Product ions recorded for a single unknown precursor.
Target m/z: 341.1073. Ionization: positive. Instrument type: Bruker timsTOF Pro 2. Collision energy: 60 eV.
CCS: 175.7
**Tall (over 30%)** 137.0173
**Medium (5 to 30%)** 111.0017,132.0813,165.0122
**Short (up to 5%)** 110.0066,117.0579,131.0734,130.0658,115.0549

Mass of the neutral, [M+H]+ basis: 341.1073 - 1.0073 = 340.1000 Da
Accurate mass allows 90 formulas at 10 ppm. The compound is C17H16N4O2S (+1.8 ppm, 12 rings plus double bonds).
Identify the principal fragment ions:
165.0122 C7H5N2OS+, loss of C10H12N2O
137.0173 C6H5N2S+, loss of C11H12N2O2
132.0813 C9H10N+, loss of C8H7N3O2S
Proposed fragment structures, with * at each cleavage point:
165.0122 *C(=O)Cc1cn2ccsc2n1
137.0173 *Cc1cn2ccsc2n1
132.0813 *C1CCN(*)c2ccccc21
Structure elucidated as NC(=O)C1CCN(C(=O)Cc2cn3ccsc3n2)c2ccccc21; its formula is C17H16N4O2S.
